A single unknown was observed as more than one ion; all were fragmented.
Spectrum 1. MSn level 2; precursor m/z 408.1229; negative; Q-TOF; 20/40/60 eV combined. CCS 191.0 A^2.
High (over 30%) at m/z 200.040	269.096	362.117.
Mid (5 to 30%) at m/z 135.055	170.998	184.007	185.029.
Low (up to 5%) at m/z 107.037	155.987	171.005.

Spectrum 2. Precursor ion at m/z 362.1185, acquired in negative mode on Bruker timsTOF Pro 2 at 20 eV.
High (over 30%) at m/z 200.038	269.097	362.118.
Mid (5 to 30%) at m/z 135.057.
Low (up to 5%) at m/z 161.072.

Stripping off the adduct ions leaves 363.1247 from 408.1229 as [M+HCOO]-; 363.1258 from 362.1185 as [M-H]-.
Give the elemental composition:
C17H21N3O4S
Which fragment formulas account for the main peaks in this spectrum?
from the [M+HCOO]- precursor, 362.117 C17H20N3O4S-, 269.096 C12H17N2O3S-, 200.040 C8H10NO3S-, 185.029 C8H9O3S-, 184.007 C7H6NO3S-
Top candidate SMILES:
CCOc1ccc(S(=O)(=O)N2CCN(C(=O)c3ccc[nH]3)CC2)cc1
Name:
1-(4-ethoxybenzenesulfonyl)-4-(1H-pyrrole-2-carbonyl)piperazine
